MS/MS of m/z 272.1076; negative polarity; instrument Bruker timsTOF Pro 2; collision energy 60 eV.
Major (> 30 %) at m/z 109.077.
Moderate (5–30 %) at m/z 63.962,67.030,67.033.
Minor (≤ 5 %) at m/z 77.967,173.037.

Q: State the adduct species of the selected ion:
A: [M-H]-
Q: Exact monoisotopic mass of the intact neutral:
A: 273.1147
Q: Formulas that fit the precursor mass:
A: C11H19N3O3S (+0.6 ppm), C10H21ClFNO4 (+2.1 ppm), C6H14F3N7O2 (-4.5 ppm), C8H17F2N3O5 (+4.6 ppm), C12H20NO4P (+6.9 ppm); 26 CHNOPSFCl formulas within 10 ppm
Q: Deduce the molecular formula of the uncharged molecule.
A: C11H19N3O3S
Q: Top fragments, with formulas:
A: 109.077 C6H9N2-; 77.967 NO2S-; 67.030 C3H3N2-; 63.962 O2S-
Q: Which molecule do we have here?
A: N-(3-methyloxolan-3-yl)-1-(propan-2-yl)-1H-pyrazole-4-sulfonamide
Q: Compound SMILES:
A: CC(C)n1cc(S(=O)(=O)NC2(C)CCOC2)cn1
